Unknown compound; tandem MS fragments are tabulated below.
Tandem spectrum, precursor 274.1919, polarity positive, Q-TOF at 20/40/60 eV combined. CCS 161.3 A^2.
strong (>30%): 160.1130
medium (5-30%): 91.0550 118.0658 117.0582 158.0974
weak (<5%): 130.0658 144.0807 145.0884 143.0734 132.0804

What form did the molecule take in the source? [M+H]+
What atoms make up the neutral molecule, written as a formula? C16H23N3O
Elucidated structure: CN(Cc1ccccc1N1CCCC1)C(=O)C1(N)CC1
